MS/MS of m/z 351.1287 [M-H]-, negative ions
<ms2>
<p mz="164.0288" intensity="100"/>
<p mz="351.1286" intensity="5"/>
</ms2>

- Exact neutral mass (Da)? 352.1358
- What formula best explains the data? C19H20N4OS
- Fragment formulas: 164.0288 C7H6N3S-
- What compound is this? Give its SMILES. c1nc(-c2cnn(C)c2)sc1C(=O)NC1CCCC1c1ccccc1
- Which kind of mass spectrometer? Bruker timsTOF Pro 2
- Collision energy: stepped 20/40/60 eV
- Collision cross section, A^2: 192.3
